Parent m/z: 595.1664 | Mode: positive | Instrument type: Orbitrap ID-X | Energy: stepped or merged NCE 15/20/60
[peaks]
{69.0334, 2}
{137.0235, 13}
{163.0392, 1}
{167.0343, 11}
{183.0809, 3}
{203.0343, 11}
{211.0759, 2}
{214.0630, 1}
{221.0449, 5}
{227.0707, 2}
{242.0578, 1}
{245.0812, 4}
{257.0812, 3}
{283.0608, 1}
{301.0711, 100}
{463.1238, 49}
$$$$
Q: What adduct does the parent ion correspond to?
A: [M+H]+
Q: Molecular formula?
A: C27H30O15
Q: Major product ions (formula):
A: 463.1238 C22H23O11+, 301.0711 C16H13O6+, 137.0235 C7H5O3+
Q: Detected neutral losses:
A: C5H8O4 (an anhydropentose) to 463.1238
Q: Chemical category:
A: Phenylpropanoids and polyketides > Coumarins and derivatives > Coumarin glycosides
Q: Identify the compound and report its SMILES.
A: COc1cc(OC2OC(COC3OCC(O)(CO)C3O)C(O)C(O)C2O)c2c(-c3ccc(O)c(O)c3)cc(=O)oc2c1
